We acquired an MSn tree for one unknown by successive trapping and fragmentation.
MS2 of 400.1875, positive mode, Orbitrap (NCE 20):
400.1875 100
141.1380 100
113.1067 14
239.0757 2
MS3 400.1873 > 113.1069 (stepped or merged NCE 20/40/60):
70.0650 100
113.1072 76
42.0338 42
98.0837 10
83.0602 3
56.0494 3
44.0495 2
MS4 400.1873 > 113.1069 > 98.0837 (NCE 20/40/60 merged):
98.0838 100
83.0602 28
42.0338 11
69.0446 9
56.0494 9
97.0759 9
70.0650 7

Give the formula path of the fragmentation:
C22H30N3S2+ -(C16H17NS2)-> C6H13N2+ -(CH3)-> C5H10N2+
1. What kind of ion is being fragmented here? [M+H]+
2. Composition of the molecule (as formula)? C22H29N3S2
3. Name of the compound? thiethylperazine
4. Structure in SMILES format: CCSc1ccc2c(c1)N(CCCN1CCN(C)CC1)c1ccccc1S2
